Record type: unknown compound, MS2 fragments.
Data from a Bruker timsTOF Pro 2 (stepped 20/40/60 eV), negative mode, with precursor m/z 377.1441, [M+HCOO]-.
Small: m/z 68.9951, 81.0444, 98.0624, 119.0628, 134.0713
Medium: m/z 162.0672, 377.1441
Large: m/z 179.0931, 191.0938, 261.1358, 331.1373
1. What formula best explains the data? C14H19F3N4O2
2. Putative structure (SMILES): O=C(NC1CCc2[nH]ncc2C1)N1CCC(O)(C(F)(F)F)CC1
